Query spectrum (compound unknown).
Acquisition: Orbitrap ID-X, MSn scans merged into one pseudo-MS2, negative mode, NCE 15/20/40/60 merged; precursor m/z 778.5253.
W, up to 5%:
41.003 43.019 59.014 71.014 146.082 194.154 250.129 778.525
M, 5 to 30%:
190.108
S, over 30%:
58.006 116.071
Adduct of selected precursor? [M+HCOO]-. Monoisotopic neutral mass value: 733.5241. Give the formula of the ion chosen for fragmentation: C42H72N3O10-. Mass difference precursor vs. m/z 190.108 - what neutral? C34H56N2O6. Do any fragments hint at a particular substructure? 59.014 = acetate or sugar cross-ring ion. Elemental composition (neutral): C41H71N3O8. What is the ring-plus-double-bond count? 8. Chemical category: Organic oxygen compounds / Organooxygen compounds. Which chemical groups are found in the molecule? lactone; ketone; alcohol; tertiary amine; piperidine. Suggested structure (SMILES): CCC1OC(=O)CC(O)C(C)C(OC2OC(C)C(O)C(N(C)C)C2O)C(CCN2CCCCC2)CC(C)C(=O)C=CC(C)=CC1CN1CCCCC1. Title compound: Tildipirosin.
